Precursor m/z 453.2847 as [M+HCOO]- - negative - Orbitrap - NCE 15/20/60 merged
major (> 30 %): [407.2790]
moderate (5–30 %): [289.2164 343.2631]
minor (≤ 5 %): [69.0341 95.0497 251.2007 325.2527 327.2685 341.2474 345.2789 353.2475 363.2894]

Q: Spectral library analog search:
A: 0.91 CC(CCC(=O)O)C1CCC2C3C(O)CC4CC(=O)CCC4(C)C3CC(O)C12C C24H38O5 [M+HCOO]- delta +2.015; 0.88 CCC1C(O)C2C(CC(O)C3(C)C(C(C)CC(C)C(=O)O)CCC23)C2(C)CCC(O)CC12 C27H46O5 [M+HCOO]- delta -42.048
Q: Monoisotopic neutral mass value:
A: 408.2876
Q: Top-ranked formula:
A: C24H40O5
Q: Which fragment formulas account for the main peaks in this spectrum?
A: 407.2790 C24H39O5-, 343.2631 C23H35O2-, 289.2164 C19H29O2-, 95.0497 C6H7O-, 69.0341 C4H5O-
Q: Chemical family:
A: Lipids and lipid-like molecules > Steroids and steroid derivatives > Bile acids, alcohols and derivatives
Q: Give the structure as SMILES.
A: C12CC(O)CCC1(C)C1CC(O)C3(C)C(C(C)CCC(=O)O)CCC3C1C(O)C2
Q: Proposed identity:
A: cholic acid
Q: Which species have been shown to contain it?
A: Homo sapiens, Caenorhabditis elegans
